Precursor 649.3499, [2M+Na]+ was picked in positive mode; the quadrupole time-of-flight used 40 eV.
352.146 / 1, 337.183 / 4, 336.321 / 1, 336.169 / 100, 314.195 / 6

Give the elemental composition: C18H23N3O2
Assign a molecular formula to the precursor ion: C36H46N6NaO4+
RDBE: 9
